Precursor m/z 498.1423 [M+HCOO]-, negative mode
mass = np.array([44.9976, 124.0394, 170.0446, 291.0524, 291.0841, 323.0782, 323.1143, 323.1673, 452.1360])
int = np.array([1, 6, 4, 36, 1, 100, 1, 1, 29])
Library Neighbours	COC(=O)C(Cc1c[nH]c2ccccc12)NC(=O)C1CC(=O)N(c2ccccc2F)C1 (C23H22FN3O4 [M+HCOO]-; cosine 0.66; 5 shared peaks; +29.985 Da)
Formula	C24H24ClN3O4
Neutral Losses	CH2O2 (formic acid from the adduct) to 452.1360
Class	Hybrid peptides
Smiles	COC(=O)C(Cc1c[nH]c2ccccc12)NC(=O)C1CC(=O)N(Cc2ccc(Cl)cc2)C1
Instrument	Orbitrap ID-X
Collision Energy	NCE 20%
